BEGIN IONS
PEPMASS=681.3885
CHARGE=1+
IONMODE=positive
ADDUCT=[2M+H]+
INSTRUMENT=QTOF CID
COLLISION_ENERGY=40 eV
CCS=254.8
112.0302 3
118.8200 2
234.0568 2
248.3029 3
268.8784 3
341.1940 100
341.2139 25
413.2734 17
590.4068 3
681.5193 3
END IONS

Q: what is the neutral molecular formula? C19H24N4O2
What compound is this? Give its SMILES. CCCC(=O)N1CCCC1C(=O)Nc1ccc(-c2ncc(C)[nH]2)cc1
